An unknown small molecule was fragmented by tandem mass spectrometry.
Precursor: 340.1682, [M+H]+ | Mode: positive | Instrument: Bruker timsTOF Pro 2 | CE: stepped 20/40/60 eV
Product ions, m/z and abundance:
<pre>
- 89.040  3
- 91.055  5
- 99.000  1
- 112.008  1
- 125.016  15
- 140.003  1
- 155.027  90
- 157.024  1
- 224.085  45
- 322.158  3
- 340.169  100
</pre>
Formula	C18H26ClNO3
Smiles	COc1ccc(Cl)c(CN2CCCC2C2COCCC2(C)O)c1
